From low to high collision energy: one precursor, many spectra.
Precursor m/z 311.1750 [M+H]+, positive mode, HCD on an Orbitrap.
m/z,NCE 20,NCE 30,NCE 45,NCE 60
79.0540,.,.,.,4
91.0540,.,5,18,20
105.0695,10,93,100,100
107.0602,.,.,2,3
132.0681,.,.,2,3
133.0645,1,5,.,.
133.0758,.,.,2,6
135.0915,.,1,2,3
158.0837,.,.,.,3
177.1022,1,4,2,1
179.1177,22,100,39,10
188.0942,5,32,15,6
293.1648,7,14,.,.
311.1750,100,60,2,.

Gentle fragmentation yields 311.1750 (C19H23N2O2+) as the main ion, while stronger fragmentation makes 105.0695 (C8H9+) the main ion.
What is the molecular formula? C19H22N2O2. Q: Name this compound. N-(2-morpholin-4-ylphenyl)-3-phenylpropanamide. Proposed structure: O=C(CCc1ccccc1)Nc1ccccc1N1CCOCC1.
